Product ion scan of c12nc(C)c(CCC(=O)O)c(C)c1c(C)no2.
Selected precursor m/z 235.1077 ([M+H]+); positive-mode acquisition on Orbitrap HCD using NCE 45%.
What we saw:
peak_list = [(120.0807,47),(121.0885,19),(134.0964,19),(147.0917,24,"C9H11N2+"),(148.0757,89),(148.0994,27,"C9H12N2+"),(161.0710,100,"C9H9N2O+"),(162.0917,20),(165.1024,24),(175.0868,73,"C10H11N2O+"),(176.0946,43,"C10H12N2O+"),(190.0865,29)]
